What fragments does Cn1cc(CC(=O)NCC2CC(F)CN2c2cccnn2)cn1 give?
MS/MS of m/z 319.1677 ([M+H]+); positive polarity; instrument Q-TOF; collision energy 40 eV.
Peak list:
strong (>30%): 160.0876 180.0934 [C9H11FN3+]
medium (5-30%): 82.0657 [C5H8N+] 95.0608 [C5H7N2+]
weak (<5%): 96.0583 197.1208 [C9H14FN4+]
